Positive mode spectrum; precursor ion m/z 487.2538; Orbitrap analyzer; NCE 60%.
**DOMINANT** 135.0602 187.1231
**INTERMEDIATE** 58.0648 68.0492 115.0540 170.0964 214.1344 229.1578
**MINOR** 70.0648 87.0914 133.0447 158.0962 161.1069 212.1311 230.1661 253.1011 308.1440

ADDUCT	[M+H]+
FORMULA	C26H35FN4O2S
RDBE	11
SMILES	N1(c2ccc(C3CN(C4CCc5cccc(F)c54)CC3N(C)C)cc2)CCN(S(C)(=O)=O)CC1
